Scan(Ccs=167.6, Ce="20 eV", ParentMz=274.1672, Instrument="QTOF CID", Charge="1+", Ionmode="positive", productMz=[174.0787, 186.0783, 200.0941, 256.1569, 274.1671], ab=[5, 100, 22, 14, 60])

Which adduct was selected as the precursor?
[M+H]+
Formula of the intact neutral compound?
C14H19N5O
Main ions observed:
256.1569 C14H18N5+, 200.0941 C10H10N5+, 186.0783 C9H8N5+, 174.0787 C8H8N5+
Parent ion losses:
H2O (water) to 256.1569
What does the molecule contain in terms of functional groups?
alcohol, pyrimidine
Annotated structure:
CC(C)(C)C(O)CNc1nccc(-c2cnccn2)n1
What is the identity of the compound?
3,3-dimethyl-1-{[4-(pyrazin-2-yl)pyrimidin-2-yl]amino}butan-2-ol
